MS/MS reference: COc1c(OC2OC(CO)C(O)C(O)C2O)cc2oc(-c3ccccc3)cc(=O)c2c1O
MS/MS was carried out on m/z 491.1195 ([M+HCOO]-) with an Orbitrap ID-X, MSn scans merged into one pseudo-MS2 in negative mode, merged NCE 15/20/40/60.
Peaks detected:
44.998 4 CHO2-
65.003 50 C4HO-
82.006 8 C4H2O2-
110.001 26 C5H2O3-
136.988 26
139.055 5
163.004 4
165.991 11
184.053 4
211.040 5
224.048 8 C14H8O3-
239.035 70 C14H7O4-
267.029 93 C15H7O5-
268.037 72 C15H8O5-
283.061 100 C16H11O5-
445.113 46 C22H21O10-
